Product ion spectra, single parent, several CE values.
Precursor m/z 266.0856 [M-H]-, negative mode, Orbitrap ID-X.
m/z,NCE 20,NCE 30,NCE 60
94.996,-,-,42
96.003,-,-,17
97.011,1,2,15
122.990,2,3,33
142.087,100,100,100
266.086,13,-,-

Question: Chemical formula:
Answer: C13H17NO3S
Question: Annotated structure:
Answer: O=C(O)CC1CCN(C(=O)Cc2cccs2)CC1
